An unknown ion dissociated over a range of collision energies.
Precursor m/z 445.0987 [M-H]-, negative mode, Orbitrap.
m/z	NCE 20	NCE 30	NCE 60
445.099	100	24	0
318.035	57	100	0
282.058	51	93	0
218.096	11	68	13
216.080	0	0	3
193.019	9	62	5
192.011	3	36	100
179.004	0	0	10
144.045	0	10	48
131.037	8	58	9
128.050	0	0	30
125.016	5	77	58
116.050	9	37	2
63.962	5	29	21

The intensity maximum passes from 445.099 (C22H22ClN2O4S-) at low energy to 192.011 (C9H6NO2S-) at high energy.
Assign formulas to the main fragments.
318.035 C16H13ClNO2S-, 192.011 C9H6NO2S-, 128.050 C9H6N-, 116.050 C8H6N-, 63.962 O2S-
What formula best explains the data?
C22H23ClN2O4S
SMILES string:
O=C(Cn1cc(S(=O)(=O)Cc2ccccc2Cl)c2ccccc21)NCC1CCCO1
